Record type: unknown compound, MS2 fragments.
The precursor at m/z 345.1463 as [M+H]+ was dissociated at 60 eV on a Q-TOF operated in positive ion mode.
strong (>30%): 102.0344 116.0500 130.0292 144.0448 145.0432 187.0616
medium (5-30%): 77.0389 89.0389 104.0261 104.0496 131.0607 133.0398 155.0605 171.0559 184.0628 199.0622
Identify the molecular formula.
C19H16N6O
Any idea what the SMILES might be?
CCn1c(=O)c2ccccc2n2c(CNc3ccc(C#N)cc3)nnc12
